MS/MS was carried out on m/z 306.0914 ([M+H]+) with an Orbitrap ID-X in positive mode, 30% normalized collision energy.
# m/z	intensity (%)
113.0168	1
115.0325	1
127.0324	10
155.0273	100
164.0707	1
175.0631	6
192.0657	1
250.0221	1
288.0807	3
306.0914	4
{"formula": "C14H15N3O3S", "smiles": "Cn1ccnc1SCC(=O)Nc1ccc2c(c1)OCCO2"}
